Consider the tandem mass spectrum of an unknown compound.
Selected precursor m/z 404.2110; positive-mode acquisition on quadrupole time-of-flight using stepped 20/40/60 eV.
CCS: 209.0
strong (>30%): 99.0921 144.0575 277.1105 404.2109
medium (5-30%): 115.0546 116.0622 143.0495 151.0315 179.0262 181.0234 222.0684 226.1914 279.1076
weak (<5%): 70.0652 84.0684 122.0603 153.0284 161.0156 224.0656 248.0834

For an [M+H]+ ion, the uncharged species has mass 404.2110 - 1.0073 = 403.2037 Da.
Accurate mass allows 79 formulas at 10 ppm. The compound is C22H30ClN3O2 (+2.7 ppm, 9 rings plus double bonds).
My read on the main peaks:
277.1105 C15H18ClN2O+, loss of C7H13NO
226.1914 C12H24N3O+, loss of C10H7ClO
222.0684 C12H13ClNO+, loss of C10H18N2O
179.0262 C10H8ClO+, loss of C12H23N3O
116.0622 C9H8+, loss of C13H23ClN3O2
115.0546 C9H7+, loss of C13H24ClN3O2
99.0921 C5H11N2+, loss of C17H20ClNO2
Likely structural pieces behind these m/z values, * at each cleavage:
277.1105 *CN1CCN(C(=O)C2CC2c2cccc(Cl)c2)CC1
226.1914 *N1CCN(CC(=O)N2CCCCCC2)CC1
179.0262 *C(=O)C1CC1c1cccc(Cl)c1
116.0622 *c1cccc(C2CC2*)c1
What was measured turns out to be O=C(CN1CCN(C(=O)C2CC2c2cccc(Cl)c2)CC1)N1CCCCCC1, i.e. C22H30ClN3O2.
